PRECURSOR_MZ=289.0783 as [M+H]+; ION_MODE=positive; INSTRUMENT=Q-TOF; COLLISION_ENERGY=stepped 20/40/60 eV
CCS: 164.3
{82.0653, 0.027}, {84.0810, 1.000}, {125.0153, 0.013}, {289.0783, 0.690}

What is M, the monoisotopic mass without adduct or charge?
288.0699
Candidate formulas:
C8H18FN2O4PS (+0.5 ppm), C8H10F2N8S (-2.4 ppm), C12H17ClN2O2S (+3.8 ppm), C8H13N6O4P (-8.9 ppm); 53 CHNOPSFCl formulas within 10 ppm
What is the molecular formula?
C12H17ClN2O2S
Characteristic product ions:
84.0810 = tetrahydropyridinium (piperidine type)
Inferred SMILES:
Cc1ccc(S(=O)(=O)NC2CCNCC2)c(Cl)c1
